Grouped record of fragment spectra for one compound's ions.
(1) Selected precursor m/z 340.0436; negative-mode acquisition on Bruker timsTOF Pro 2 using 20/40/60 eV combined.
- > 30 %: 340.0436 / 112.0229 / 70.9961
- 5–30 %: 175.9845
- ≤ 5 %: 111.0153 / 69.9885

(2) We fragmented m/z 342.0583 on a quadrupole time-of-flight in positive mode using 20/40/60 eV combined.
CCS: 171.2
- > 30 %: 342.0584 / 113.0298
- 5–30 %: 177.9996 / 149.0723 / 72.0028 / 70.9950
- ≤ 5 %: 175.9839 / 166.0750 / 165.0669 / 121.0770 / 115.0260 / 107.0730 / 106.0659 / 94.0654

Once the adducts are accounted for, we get 341.0509 from 340.0436 as [M-H]-; 341.0510 from 342.0583 as [M+H]+.
{"formula": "C13H15N3O4S2", "fragments": "from the [M+H]+ precursor, 177.9996 C5H8NO2S2+, 175.9839 C5H6NO2S2+, 149.0723 C8H9N2O+, 113.0298 C5H7NS+, 107.0730 C7H9N+", "smiles": "Cc1nc(C)c(S(=O)(=O)Nc2c(C)ccc([N+](=O)[O-])c2C)s1"}
